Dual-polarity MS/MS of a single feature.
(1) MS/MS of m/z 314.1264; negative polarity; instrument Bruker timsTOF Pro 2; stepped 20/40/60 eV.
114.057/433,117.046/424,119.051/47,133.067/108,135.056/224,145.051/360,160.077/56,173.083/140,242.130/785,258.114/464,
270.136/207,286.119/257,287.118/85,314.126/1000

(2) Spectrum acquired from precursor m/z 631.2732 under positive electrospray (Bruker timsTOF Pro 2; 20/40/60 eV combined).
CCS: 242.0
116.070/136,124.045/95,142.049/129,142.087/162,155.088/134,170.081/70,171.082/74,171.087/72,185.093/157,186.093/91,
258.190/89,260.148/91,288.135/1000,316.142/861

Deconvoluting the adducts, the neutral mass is 315.1337 from 314.1264 as [M-H]-; 315.1330 from 631.2732 as [2M+H]+.
Deduce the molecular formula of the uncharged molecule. C15H17N5O3
What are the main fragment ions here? from the [M-H]- precursor, 270.136 C14H16N5O-; 173.083 C9H9N4-; 145.051 C7H5N4-; 114.057 C5H8NO2-
Structural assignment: CC(C(=O)N1CCC(C(=O)O)C1)n1nnc(-c2ccccc2)n1
